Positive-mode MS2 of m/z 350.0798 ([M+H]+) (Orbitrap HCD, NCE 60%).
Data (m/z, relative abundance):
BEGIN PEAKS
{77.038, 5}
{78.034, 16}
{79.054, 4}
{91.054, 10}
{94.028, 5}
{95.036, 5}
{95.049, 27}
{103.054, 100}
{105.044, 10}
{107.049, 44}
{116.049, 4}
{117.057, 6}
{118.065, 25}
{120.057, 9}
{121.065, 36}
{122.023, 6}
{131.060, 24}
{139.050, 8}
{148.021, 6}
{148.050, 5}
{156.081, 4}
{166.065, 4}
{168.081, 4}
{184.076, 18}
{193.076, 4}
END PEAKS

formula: C15H15N3O5S
smiles: NS(=O)(=O)c1ccc(CCNC(=O)c2ccnc(C(=O)O)c2)cc1
